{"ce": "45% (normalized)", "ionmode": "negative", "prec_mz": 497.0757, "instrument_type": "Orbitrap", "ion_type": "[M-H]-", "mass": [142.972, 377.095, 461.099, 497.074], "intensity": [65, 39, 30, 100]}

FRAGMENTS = 461.099 C25H21N2O3S2-, 142.972 C6H4ClS-
FORMULA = C25H23ClN2O3S2
GROUPS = lactam; aniline nitrogen; thioether; benzene ring; morpholine; thiophene; aryl chloride
NAME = GNE-140
SMILES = O=C1NC(c2ccc(N3CCOCC3)cc2)(c2ccsc2)CC(O)=C1Sc1ccccc1Cl
